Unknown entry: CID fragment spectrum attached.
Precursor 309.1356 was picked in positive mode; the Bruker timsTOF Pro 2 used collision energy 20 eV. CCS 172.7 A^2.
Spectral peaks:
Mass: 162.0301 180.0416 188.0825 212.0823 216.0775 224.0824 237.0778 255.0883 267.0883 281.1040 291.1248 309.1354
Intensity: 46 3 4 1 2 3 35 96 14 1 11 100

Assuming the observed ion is [M+H]+, M is 309.1356 - 1.0073 = 308.1283 Da.
Considering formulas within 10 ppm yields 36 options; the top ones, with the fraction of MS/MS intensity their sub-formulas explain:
C10H21F4N2O2P +2.1 ppm, 99%
C9H18ClFN8O +2.3 ppm, 78%
C17H16N4O2 +3.2 ppm, 99%
C9H17F5N4O2 +3.8 ppm, 78%
Tied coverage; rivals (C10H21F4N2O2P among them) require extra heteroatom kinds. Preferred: C17H16N4O2, +3.2 ppm, RDBE 12.
Main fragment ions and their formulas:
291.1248 C17H15N4O+, loss of water (H2O)
267.0883 C14H11N4O2+, loss of C3H6
255.0883 C13H11N4O2+, loss of C4H6
237.0778 C13H9N4O+, loss of C4H8O
162.0301 C7H4N3O2+, loss of C10H13N
Candidate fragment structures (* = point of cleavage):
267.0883 *CN(C(=O)c1cccn2c(=O)[nH]nc12)c1ccccc1
255.0883 *N(C(=O)c1cccn2c(=O)[nH]nc12)c1ccccc1
162.0301 *C(=O)c1cccn2c(=O)[nH]nc12
The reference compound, O=C(c1cccn2c(=O)[nH]nc12)N(CC1CC1)c1ccccc1, has the formula C17H16N4O2.
